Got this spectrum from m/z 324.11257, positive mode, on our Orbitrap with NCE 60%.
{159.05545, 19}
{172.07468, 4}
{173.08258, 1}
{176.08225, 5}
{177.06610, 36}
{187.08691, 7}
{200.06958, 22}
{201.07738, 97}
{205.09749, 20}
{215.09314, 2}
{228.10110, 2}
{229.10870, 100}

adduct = [M+H]+
formula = C13H17N5O3S
groups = sulfonamide; guanidine; benzene ring; pyrimidine
smiles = CCOc1ccc2nc(NC(N)=NS(C)(=O)=O)nc(C)c2c1
